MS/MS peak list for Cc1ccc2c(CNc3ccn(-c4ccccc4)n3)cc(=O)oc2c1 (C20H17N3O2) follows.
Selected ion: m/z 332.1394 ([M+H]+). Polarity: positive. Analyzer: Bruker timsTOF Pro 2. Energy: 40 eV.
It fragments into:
<peak_mz>91.055 117.071 118.066 121.066 131.061 135.081 143.061 145.066 147.079 158.072 159.080 172.087 186.067 196.088 289.120</peak_mz>
<rel>131 141 100 139 105 364 154 747 91 436 1000 99 699 140 97</rel>
<ion>"" "C9H9+" "" "" "" "" "C9H7N2+" "C10H9O+" "" "C9H8N3+" "" "C10H10N3+" "" "C12H10N3+" ""</ion>
Ion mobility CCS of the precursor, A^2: 178.6
